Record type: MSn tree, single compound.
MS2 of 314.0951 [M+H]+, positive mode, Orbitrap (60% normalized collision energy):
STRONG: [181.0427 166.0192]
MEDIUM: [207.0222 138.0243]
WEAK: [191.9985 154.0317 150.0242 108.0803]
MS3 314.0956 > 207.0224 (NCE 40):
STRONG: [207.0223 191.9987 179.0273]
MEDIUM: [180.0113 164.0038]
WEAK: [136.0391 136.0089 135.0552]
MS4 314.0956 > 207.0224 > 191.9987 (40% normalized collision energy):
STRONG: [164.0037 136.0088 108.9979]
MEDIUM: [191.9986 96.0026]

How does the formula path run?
C16H16N3O2S+ -(C7H9N)-> C9H7N2O2S+ -(CH3)-> C8H4N2O2S+
formula: C16H15N3O2S
smiles: c1ccc(NC(=O)Nc2nc3ccc(OC)cc3s2)cc1C
